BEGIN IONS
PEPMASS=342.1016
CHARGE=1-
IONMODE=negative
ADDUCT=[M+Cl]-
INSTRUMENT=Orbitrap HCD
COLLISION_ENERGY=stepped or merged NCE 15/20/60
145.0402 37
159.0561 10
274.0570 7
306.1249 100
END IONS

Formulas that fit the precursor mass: C18H17N3O2 (+0.4 ppm), C8H15F2N9O2 (+1.7 ppm), C13H20F3N3S (-2.6 ppm); 17 CHNOPSFCl formulas within 5 ppm. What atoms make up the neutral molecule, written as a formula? C18H17N3O2. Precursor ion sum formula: C18H17ClN3O2-. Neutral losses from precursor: ClH (hydrogen chloride) to 306.1249. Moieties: amide, benzene ring, pyrimidine. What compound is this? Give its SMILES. Cc1ccc(C)c(NC(=O)Cn2cnc3ccccc3c2=O)c1.
